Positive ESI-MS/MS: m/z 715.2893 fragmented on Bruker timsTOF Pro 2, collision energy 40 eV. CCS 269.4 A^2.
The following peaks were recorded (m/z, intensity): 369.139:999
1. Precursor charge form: [2M+Na]+
2. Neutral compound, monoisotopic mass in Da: 346.1493
3. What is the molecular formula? C19H20F2N2O2
4. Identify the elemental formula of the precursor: C38H40F4N4NaO4+
5. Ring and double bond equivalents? 10
